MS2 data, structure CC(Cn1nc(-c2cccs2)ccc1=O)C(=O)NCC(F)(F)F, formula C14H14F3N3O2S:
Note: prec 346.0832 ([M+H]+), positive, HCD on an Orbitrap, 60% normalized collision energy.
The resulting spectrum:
179.027 15 C8H7N2OS+
140.068 2 C5H9F3N+
100.021 4
69.033 100 C4H5O+
53.002 3 C3HO+
41.038 13 C3H5+
